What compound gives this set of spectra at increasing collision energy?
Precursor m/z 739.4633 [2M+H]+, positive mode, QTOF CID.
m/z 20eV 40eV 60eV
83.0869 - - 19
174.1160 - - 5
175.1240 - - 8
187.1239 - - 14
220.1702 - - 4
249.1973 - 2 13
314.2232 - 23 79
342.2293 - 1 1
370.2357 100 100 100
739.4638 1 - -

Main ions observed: 370.2357 C19H28N7O+, 249.1973 C15H25N2O+, 187.1239 C12H15N2+, 83.0869 C6H11+
Top-ranked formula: C19H27N7O
In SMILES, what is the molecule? CC1(C(=O)NCC23CCCC2CN(c2ccc4nnnn4n2)C3)CCCC1
